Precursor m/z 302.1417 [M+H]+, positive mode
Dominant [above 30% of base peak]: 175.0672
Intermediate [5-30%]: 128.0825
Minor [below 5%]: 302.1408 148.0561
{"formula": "C15H16FN5O", "fragments": "175.0672 C10H8FN2+; 128.0825 C5H10N3O+", "groups": "benzene ring, pyrazole, aryl fluoride", "smiles": "CCCc1nnc(NCc2c[nH]nc2-c2ccccc2F)o1", "instrument": "Bruker timsTOF Pro 2", "collision_energy": "20 eV", "ccs": "168.0"}
